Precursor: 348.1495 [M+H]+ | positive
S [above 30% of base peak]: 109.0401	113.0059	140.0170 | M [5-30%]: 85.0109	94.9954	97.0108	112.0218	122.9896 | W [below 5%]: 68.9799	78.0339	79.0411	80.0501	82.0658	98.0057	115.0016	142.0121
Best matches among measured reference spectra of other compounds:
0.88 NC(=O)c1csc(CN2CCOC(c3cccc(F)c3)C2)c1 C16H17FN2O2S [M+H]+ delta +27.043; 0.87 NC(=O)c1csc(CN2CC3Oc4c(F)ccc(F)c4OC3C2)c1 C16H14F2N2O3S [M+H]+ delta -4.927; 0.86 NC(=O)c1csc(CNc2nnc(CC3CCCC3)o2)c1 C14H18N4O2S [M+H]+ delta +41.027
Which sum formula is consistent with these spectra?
C16H21N5O2S
Total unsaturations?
9
Output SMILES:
Cn1cc(C(=O)NC2CCN(Cc3cc(C(N)=O)cs3)CC2)cn1
Instrument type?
Bruker timsTOF Pro 2
Energy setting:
60 eV
CCS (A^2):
181.8
